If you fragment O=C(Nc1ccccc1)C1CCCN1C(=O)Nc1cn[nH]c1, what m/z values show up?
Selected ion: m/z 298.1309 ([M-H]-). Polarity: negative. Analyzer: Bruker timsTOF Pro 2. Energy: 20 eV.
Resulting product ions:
mass, RelativeIntensity (%), ion
92.051, 3, C6H6N-
93.056, 4, 
108.021, 31, C4H2N3O-
189.103, 100, C11H13N2O-
205.071, 25, C9H9N4O2-
